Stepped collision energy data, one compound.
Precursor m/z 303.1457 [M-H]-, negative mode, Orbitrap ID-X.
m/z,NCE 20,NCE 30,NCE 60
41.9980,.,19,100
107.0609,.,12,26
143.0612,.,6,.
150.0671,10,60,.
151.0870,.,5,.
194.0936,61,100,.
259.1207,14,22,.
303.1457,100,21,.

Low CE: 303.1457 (C15H19N4O3-) most intense. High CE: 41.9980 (CNO-) most intense.
Assign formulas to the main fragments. 259.1207 C13H15N4O2-; 194.0936 C9H12N3O2-; 150.0671 C7H8N3O-; 107.0609 C6H7N2-; 41.9980 CNO-. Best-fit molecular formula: C15H20N4O3. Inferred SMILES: Cc1noc(C)c1CNC(=O)c1n[nH]c2c1CC(C)OC2C.
